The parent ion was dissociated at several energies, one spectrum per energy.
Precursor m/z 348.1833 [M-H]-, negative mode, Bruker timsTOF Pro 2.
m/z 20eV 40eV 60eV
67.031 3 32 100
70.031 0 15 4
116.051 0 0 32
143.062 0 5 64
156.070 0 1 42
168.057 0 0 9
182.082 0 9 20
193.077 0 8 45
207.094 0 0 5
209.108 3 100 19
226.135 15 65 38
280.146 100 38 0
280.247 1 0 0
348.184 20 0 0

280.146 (C17H18N3O-) rules the low-energy spectrum, and 67.031 (C3H3N2-) rules the high-energy one.
1. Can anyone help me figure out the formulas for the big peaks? 280.146 C17H18N3O-, 226.135 C14H16N3-, 209.108 C14H13N2-, 193.077 C13H9N2-, 156.070 C10H8N2-, 143.062 C9H7N2-, 116.051 C8H6N-, 70.031 C3H4NO-
2. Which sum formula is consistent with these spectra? C20H23N5O
3. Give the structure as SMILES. O=C(CCn1cccn1)N1CCCCC1c1nc(-c2ccccc2)c[nH]1
